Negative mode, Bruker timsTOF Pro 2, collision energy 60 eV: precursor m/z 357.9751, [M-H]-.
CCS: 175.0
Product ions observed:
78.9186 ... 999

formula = C13H14BrNO4S
precursor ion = C13H13BrNO4S-
diagnostic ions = 78.9186 = bromide
smiles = CC1=CCCN(S(=O)(=O)c2ccc(C(=O)O)c(Br)c2)C1
